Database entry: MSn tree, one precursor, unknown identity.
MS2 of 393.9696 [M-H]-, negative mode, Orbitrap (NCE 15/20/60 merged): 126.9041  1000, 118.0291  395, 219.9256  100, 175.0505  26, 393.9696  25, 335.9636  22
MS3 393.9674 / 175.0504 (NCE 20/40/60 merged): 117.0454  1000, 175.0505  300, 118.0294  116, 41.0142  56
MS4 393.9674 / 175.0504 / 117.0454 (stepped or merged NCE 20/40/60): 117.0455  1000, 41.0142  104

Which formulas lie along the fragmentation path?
C14H9IN3O3-, minus C5H2INO gives C9H7N2O2-, minus C2H2O2 gives C7H5N2-
FORMULA	C14H10IN3O3
SMILES	N#Cc1ccccc1OCC(=O)NN=Cc1ccc(I)o1
